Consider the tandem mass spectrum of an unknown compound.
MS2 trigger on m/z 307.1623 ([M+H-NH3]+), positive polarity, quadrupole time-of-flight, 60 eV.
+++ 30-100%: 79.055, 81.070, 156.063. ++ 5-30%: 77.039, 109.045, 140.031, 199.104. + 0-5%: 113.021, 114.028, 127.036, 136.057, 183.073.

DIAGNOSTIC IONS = 109.045 = fluorobenzyl, 77.039 = phenyl
FORMULA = C17H23F2N3O
RDBE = 7
GROUPS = amide; primary amine; aniline nitrogen; benzene ring; piperazine; aryl fluoride
SMILES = NC1CCCC(C(=O)N2CCN(c3cc(F)ccc3F)CC2)C1
